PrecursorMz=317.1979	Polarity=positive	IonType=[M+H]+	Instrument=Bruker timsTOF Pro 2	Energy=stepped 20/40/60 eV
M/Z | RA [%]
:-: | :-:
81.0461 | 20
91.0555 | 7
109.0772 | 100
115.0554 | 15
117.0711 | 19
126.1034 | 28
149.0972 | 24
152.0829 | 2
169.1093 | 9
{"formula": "C17H24N4O2", "groups": "methoxy, urea, benzene ring, pyrazole", "smiles": "CCn1ccc(CNC(=O)NC(C)(COC)c2ccccc2)n1"}
